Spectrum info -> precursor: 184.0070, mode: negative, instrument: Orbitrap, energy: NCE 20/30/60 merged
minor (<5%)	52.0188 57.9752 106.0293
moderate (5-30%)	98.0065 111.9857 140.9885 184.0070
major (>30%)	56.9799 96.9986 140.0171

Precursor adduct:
[M-H]-
Which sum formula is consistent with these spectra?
C7H7NO3S
Assign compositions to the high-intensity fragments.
140.9885 C5H3NO2S-, 140.0171 C6H6NOS-, 111.9857 C4H2NOS-, 98.0065 C4H4NS-, 96.9986 C4H3NS-
Structural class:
Organic nitrogen compounds > Organonitrogen compounds > N-arylamides
SMILES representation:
CC(=O)Nc1ccc(C(=O)O)s1
